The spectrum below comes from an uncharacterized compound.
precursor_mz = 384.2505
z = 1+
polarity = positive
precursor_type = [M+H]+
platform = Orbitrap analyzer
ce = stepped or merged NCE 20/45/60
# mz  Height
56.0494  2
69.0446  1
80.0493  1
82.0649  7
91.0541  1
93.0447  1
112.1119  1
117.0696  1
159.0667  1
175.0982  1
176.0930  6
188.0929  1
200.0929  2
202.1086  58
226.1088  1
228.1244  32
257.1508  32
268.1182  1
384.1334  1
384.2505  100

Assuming [M+H]+, subtracting the adduct gives 384.2505 - 1.0073 = 383.2432 Da for the neutral.
Against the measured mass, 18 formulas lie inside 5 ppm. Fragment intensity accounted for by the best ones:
C16H34FN3O6 +0.2 ppm, 46%
C20H29N7O -0.4 ppm, 100%
C22H32F3NO -1.0 ppm, 30%
C17H38FN3OS2 -2.1 ppm, 46%
C19H33N3O5 +3.1 ppm, 32%
Note: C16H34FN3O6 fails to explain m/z 176.0930, but C20H29N7O accounts for it as C8H10N5+.
Consensus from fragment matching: C20H29N7O (-0.4 ppm error, RDBE 10).
Product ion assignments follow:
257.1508 C13H17N6+, loss of C7H13NO
228.1244 C12H14N5+, loss of C8H16N2O
202.1086 C10H12N5+, loss of C10H18N2O
176.0930 C8H10N5+, loss of C12H20N2O
82.0649 C5H8N+, loss of C15H22N6O
Result: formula C20H29N7O, SMILES Cc1nc(N2CCN(CC(=O)N3CCC(C)CC3)CC2)cc(-n2cccn2)n1
